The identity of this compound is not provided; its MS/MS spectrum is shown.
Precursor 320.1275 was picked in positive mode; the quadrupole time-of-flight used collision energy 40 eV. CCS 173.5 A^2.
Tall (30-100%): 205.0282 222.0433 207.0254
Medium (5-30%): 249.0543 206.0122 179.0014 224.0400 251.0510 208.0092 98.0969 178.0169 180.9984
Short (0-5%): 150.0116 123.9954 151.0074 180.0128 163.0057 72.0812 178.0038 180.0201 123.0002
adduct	[M+H]+
neutral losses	C4H9N (pyrrolidine) to 249.0543
formula	C15H18ClN5O
rdbe	9
groups	amide, tertiary amine, benzene ring, pyrrolidine, aryl chloride
smiles	O=C(NCCN1CCCC1)c1cc(Cl)ccc1-n1cncn1
name	5-chloro-N-[2-(pyrrolidin-1-yl)ethyl]-2-(1H-1,2,4-triazol-1-yl)benzamide
